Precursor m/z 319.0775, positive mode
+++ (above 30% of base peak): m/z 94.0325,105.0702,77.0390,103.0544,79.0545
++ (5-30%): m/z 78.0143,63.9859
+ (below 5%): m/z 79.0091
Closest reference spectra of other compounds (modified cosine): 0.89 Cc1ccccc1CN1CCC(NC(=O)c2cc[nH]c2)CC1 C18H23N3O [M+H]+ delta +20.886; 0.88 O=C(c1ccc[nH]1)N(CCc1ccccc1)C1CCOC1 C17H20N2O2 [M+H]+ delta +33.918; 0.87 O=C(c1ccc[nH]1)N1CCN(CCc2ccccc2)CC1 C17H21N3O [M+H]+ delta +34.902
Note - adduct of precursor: [M+H]+
Give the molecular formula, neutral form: C12H18N2O4S2
Precursor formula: C12H19N2O4S2+
Functional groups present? sulfonamide; benzene ring
Translate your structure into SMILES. CCc1ccccc1S(=O)(=O)NCC(=O)N=S(C)(C)=O
MS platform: Bruker timsTOF Pro 2
Energy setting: 60 eV
Collision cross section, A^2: 171.9
